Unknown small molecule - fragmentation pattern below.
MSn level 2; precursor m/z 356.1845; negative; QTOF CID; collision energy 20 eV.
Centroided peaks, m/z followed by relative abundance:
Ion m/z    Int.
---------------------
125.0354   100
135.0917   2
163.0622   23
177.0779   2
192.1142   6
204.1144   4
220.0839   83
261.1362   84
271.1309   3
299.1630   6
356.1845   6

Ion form [M-H]-; neutral M computed as 356.1845 + 1.0073 = 357.1918.
formula_candidates=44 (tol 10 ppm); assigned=C17H23N7O2; error=+1.3 ppm; rdbe=10
With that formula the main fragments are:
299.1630 C15H19N6O-, loss of C2H3NO
261.1362 C13H17N4O2-, loss of C4H5N3
220.0839 C9H10N5O2-, loss of C8H12N2
163.0622 C7H7N4O-, loss of C10H15N3O
125.0354 C5H5N2O2-, loss of C12H17N5
Structure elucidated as CNC(=O)C1Cn2c(C)nnc2CN1C(=O)c1ccnn1C1CCCC1; its formula is C17H23N7O2.
